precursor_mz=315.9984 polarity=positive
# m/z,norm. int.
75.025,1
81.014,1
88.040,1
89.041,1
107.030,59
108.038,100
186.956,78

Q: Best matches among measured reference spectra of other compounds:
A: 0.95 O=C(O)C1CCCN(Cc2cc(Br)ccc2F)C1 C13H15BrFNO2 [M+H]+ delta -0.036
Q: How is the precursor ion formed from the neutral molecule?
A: [M+H]+
Q: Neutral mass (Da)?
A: 314.9906
Q: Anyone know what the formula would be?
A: C12H11BrFNO3
Q: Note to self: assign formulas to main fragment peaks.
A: 186.956 C7H5BrF+, 108.038 C7H5F+, 107.030 C7H4F+
Q: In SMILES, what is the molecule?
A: C1(C(=O)NCc2ccc(Br)c(F)c2)CC1C(=O)O
Q: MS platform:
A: Bruker timsTOF Pro 2
Q: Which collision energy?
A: 60 eV
Q: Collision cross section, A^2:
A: 167.4
